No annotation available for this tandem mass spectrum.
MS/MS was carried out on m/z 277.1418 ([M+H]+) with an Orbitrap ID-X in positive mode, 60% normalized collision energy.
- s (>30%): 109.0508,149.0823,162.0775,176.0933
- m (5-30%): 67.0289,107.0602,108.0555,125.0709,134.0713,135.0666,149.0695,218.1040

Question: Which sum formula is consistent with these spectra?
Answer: C12H16N6O2
Question: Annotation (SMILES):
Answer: CNC(=O)C1CN(c2cc(C)nc3ncnn23)CCO1
